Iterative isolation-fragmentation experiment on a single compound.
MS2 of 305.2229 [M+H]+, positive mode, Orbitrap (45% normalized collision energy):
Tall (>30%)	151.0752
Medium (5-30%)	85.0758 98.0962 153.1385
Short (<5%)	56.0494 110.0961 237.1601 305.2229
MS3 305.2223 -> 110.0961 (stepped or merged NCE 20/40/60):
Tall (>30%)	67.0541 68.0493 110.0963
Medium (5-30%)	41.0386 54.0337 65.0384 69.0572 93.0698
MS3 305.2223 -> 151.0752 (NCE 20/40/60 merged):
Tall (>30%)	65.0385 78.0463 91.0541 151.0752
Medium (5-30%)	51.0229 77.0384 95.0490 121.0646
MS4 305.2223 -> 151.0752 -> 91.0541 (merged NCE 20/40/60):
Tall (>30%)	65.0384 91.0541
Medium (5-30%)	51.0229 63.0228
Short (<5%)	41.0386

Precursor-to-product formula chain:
C18H29N2O2+ -(C11H17NO2)-> C7H12N+
C18H29N2O2+ -(C9H18N2)-> C9H11O2+ -(C2H4O2)-> C7H7+
Q: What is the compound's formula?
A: C18H28N2O2
Q: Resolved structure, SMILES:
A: COc1cc(CN2CCN(C3CCCC3)CC2)cc(OC)c1
